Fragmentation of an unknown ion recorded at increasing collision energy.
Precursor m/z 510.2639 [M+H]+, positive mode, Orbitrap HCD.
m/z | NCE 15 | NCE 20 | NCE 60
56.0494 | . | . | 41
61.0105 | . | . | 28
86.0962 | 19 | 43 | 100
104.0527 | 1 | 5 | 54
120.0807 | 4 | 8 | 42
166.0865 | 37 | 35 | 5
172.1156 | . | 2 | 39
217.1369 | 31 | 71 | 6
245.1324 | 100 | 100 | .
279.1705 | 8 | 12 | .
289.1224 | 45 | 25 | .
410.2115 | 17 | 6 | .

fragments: 410.2115 C20H32N3O4S+, 279.1705 C15H23N2O3+, 217.1369 C10H21N2OS+, 172.1156 C9H18NS+, 166.0865 C9H12NO2+, 120.0807 C8H10N+, 104.0527 C4H10NS+, 86.0962 C5H12N+
formula: C25H39N3O6S
class: Amino acids, peptides, and analogues
name: Boc-Met-Leu-Phe-OH
smiles: CSCCC(NC(=O)OC(C)(C)C)C(=O)NC(CC(C)C)C(=O)NC(Cc1ccccc1)C(=O)O
